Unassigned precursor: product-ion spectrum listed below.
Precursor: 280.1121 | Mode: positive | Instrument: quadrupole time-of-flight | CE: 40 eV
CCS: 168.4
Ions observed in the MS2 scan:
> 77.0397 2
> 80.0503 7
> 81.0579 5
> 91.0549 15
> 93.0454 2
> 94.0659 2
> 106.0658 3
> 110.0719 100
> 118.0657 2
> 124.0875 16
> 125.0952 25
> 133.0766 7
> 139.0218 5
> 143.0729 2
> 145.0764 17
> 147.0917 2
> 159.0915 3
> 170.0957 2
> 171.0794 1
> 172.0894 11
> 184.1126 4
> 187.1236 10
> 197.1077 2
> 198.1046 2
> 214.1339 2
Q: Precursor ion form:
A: [M+H]+
Q: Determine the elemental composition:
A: C13H17N3O2S
Q: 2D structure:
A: Cc1ccc(S(=O)(=O)Nc2cc(C(C)C)n[nH]2)cc1
Q: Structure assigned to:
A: 4-methyl-N-[3-(propan-2-yl)-1H-pyrazol-5-yl]benzene-1-sulfonamide
